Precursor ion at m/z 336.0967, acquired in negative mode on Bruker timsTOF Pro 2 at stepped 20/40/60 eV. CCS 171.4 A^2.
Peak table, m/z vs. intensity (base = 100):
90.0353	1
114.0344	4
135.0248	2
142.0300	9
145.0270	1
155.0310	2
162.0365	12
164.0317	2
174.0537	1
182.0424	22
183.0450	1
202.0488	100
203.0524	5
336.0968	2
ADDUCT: [M-H]-
FORMULA: C16H14F3N3O2
PRECURSOR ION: C16H13F3N3O2-
FRAGMENTS: 202.0488 C9H7F3NO-, 182.0424 C9H6F2NO-, 162.0365 C9H5FNO-, 142.0300 C9H4NO-, 114.0344 C8H4N-
SMILES: CC(C(=O)N1CCOc2ccc(C(F)(F)F)cc21)c1cncnc1
